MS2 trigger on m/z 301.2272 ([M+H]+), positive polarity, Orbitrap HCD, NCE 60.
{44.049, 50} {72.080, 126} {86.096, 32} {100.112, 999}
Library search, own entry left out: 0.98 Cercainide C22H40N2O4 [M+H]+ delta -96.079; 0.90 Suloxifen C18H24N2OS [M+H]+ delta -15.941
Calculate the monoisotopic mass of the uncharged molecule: 300.2202
Possible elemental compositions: C9H26F2N8O (+0.5 ppm), C19H28N2O (-0.8 ppm), C14H28F4N2 (+3.5 ppm), C12H25FN8 (+4.3 ppm), C16H29FN2O2 (-4.6 ppm)
Based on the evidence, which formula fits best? C19H28N2O
Anyone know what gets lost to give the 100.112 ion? C13H15NO
Predicted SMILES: c12cc3c(c(NC(=O)C(C)N(CC)CC)c1CCC2)CCC3
